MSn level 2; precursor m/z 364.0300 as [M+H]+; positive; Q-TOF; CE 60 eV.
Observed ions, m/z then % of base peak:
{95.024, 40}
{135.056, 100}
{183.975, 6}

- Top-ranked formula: C15H14BrN3O3
- Which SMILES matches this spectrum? O=C(NC(C(=O)O)c1ccccc1Br)c1cnn(C2CC2)c1
